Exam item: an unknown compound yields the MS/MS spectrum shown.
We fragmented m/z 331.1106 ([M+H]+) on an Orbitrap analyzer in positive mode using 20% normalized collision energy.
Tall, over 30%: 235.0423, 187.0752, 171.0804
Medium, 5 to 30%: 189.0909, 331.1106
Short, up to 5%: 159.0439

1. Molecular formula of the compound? C17H18N2O3S
2. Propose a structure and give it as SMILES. CCOc1ccc(S(=O)(=O)n2ccnc2CC)c2ccccc12
